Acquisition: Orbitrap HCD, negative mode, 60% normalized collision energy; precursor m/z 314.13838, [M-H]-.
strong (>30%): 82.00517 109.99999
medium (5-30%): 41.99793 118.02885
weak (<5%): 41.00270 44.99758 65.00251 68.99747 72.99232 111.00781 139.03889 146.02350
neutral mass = 315.1471
formula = C18H21NO4
diagnostic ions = 41.99793 = cyanate
smiles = CCCCc1ccc(NC(=O)c2cc(=O)c(OCC)co2)cc1
name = N-(4-butylphenyl)-5-ethoxy-4-oxo-4H-pyran-2-carboxamide
